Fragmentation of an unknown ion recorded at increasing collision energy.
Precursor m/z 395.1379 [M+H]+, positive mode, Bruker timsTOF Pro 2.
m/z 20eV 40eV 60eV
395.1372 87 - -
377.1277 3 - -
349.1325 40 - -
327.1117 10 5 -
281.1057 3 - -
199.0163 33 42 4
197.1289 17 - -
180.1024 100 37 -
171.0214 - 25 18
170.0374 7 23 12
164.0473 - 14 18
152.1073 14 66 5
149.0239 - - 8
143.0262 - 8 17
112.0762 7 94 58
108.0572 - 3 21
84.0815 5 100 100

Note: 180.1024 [C10H14NO2+] is the top peak at low CE, replaced by 84.0815 [C5H10N+] once the energy is high.
Formula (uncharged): C19H23ClN2O5
Structure, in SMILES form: COc1ccc(C(NC(=O)C2CCCN(C(=O)C3CC3)C2)C(=O)O)cc1Cl
